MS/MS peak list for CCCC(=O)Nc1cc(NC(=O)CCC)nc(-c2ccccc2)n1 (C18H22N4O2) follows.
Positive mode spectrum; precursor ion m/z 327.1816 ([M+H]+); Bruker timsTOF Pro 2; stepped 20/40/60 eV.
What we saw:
strong (>30%): 187.099 [C10H11N4+] 257.141 [C14H17N4O+] 327.183 [C18H23N4O2+]
medium (5-30%): 84.056 104.050 121.077 188.095 258.139
CCS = 188.3
